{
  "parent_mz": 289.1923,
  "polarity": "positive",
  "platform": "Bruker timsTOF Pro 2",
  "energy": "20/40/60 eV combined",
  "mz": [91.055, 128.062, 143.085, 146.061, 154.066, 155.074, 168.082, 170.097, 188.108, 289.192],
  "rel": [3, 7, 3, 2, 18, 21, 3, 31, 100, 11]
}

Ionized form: [M+H]+
Formula: C17H24N2O2
Report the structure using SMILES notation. O(C)CC1CCN1C(=O)c1cc(C)ccc1N1CCCC1
